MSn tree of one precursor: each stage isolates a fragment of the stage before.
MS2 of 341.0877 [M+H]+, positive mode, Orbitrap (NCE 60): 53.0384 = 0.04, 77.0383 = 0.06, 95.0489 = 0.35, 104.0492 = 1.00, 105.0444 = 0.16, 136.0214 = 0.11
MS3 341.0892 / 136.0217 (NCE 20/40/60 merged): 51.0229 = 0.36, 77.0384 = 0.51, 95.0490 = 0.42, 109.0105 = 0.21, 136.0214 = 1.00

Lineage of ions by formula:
C17H17N4S2+, minus C10H11N3S gives C7H6NS+
FORMULA: C17H16N4S2
SMILES: CN(C)N=C1SC(=Nc2ccccc2)C(=Nc2ccccc2)S1
